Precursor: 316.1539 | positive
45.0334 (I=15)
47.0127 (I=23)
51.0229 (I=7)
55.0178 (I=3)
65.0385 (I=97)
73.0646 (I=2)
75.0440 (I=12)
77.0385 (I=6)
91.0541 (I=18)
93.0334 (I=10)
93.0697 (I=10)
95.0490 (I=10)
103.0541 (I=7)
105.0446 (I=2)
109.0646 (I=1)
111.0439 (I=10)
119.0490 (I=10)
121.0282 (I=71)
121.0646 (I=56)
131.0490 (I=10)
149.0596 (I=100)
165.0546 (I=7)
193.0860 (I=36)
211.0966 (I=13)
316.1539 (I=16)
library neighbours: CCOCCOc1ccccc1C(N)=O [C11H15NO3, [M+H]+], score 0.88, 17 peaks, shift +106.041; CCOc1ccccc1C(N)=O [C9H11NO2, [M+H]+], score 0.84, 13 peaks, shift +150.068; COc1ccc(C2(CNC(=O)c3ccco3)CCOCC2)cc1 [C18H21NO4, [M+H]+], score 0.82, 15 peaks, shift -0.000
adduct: [M+H]+
candidate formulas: C13H22ClN5O2 (+1.3 ppm), C18H21NO4 (-1.4 ppm), C8H23Cl2N9 (+4.1 ppm); 17 CHNOPSFCl formulas within 5 ppm
formula: C18H21NO4
precursor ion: C18H22NO4+
fragments: 193.0860 C11H13O3+; 149.0596 C9H9O2+; 121.0646 C8H9O+; 121.0282 C7H5O2+; 91.0541 C7H7+; 75.0440 C3H7O2+; 65.0385 C5H5+; 45.0334 C2H5O+
groups: amide, methoxy, benzene ring
smiles: CCOCCOc1ccccc1C(=O)Nc1ccccc1OC
instrument: Orbitrap ID-X, MSn scans merged into one pseudo-MS2
collision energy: stepped or merged NCE 15/20/40/60
